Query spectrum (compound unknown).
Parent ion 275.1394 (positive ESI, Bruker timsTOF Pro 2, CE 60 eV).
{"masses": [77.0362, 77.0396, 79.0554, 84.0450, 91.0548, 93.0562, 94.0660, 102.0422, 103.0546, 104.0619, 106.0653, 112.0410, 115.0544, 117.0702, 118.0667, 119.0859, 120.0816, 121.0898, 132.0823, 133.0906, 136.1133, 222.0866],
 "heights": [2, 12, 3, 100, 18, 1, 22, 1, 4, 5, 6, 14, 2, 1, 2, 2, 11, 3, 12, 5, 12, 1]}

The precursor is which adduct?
[M+H]+
MolecularFormula:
C15H18N2O3
Connectivity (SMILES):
CC(C)c1ccc(NC(=O)CN2C(=O)CCC2=O)cc1
